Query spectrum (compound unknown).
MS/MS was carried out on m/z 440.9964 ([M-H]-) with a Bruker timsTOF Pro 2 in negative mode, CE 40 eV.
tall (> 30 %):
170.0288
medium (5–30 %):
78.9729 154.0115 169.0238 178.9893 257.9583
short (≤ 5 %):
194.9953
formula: C15H14ClF3N2O4S2
smiles: NS(=O)(=O)c1ccc(CCNS(=O)(=O)c2ccc(Cl)cc2C(F)(F)F)cc1
